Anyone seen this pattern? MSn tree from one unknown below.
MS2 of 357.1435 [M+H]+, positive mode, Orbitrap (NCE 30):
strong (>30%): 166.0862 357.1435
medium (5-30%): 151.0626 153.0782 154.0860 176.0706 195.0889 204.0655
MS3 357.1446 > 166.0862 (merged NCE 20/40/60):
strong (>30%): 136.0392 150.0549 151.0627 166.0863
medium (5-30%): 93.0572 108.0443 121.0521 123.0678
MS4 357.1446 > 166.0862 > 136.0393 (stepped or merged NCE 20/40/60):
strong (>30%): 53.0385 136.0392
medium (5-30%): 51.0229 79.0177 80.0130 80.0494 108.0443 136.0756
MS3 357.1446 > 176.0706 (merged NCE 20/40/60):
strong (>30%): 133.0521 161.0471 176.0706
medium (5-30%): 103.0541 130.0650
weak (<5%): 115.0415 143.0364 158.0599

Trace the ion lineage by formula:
C19H21N2O5+ -(C10H9NO3)-> C9H12NO2+ -(C2H6)-> C7H6NO2+
C19H21N2O5+ -(C9H11NO3)-> C10H10NO2+
1. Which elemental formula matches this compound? C19H20N2O5
2. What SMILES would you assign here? c12c(OCC(=O)Nc3ccc(OC)cc3OC)cccc1C(=O)NCC2
